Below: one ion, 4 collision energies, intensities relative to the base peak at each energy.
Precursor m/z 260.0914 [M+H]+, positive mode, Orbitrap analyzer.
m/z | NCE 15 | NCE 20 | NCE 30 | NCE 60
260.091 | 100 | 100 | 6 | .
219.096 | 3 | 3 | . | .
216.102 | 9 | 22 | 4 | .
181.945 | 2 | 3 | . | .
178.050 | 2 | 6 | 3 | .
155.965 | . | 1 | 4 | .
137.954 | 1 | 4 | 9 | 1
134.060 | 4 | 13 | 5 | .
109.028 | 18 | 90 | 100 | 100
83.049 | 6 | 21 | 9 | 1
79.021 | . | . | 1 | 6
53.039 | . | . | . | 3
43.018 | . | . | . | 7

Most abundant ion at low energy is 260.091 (C14H14NO4+); at high energy it is 109.028 (C6H5O2+).
Q: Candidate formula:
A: C14H13NO4
Q: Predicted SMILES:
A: Cc1cc(NC(=O)c2ccoc2C)ccc1C(=O)O
